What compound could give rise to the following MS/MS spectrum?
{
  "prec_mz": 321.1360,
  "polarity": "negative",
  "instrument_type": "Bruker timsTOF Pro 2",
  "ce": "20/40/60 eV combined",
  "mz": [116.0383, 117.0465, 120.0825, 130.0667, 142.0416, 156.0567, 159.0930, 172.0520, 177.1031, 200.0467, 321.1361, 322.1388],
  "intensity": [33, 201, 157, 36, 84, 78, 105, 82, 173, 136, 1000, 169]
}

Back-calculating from [M-H]-, 321.1360 + 1.0073 yields a neutral mass of 322.1433 Da.
Taking C18H18N4O2 from the 40 candidates at 10 ppm (+0.9 ppm error, RDBE 12).
Major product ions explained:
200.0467 C10H6N3O2-, loss of C8H11N
177.1031 C10H13N2O-, loss of C8H4N2O
172.0520 C9H6N3O-, loss of C9H11NO
159.0930 C10H11N2-, loss of C8H6N2O2
142.0416 C8H4N3-, loss of C10H13NO2
120.0825 C8H10N-, loss of C10H7N3O2
117.0465 C7H5N2-, loss of C11H12N2O2
Which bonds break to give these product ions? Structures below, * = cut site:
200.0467 *C(=O)CNC(=O)c1ccc2[nH]ncc2c1
177.1031 *NCC(=O)Nc1c(C)cccc1C
172.0520 *CNC(=O)c1ccc2[nH]ncc2c1
120.0825 *Nc1c(C)cccc1C
Taken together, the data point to N-(2,6-dimethylphenyl)-2-[(1H-indazol-5-yl)formamido]acetamide (C18H18N4O2; c12ccc(C(=O)NCC(=O)Nc3c(C)cccc3C)cc1cn[nH]2).
